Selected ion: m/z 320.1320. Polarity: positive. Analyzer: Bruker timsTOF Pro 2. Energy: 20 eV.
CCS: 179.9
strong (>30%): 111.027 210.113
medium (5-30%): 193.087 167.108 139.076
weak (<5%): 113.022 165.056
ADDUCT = [M+H]+
PRECURSOR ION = C17H22NO3S+
FRAGMENTS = 210.113 C11H16NO3+, 193.087 C11H13O3+, 111.027 C6H7S+
FORMULA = C17H21NO3S
RDBE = 8
SMILES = CCOc1ccc(C(=O)NC(C)c2cccs2)cc1OCC
